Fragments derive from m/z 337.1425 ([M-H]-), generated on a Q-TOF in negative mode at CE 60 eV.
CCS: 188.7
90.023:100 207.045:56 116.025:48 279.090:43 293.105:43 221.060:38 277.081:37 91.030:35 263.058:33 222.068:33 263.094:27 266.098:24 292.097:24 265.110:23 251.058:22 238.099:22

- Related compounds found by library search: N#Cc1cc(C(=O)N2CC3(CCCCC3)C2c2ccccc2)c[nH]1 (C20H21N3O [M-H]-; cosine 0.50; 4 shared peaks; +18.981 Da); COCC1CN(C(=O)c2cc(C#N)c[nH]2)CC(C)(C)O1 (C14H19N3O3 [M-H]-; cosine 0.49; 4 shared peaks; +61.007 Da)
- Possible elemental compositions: C11H23ClF4N4O (+0.4 ppm), C11H24Cl2N8 (-1.0 ppm), C17H18N6O2 (+1.9 ppm), C16H22F4O3 (-2.2 ppm), C12H18F4N6O (+5.8 ppm); 57 CHNOPSFCl formulas within 10 ppm
- Give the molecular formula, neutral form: C17H18N6O2
- Product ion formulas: 279.090 C15H11N4O2-, 263.058 C14H7N4O2-, 116.025 C6H2N3-
- Unsaturation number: 12
- Annotation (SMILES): CCNC(=O)c1ccc(C)c(NC(=O)c2cnc3c(c2)nnn3C)c1
